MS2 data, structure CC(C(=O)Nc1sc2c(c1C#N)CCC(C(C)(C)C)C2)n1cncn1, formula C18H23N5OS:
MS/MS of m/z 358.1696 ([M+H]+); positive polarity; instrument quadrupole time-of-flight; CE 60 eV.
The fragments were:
intense: 203.064 [C11H11N2S+]; 177.049 [C9H9N2S+]; 151.034 [C7H7N2S+]; 70.041 [C2H4N3+]. moderate: 271.127 [C16H19N2S+]; 261.142 [C15H21N2S+]; 217.080 [C12H13N2S+]; 189.049 [C10H9N2S+]; 187.034 [C10H7N2S+]; 163.035 [C8H7N2S+]; 162.035; 137.018 [C6H5N2S+].
CCS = 194.6
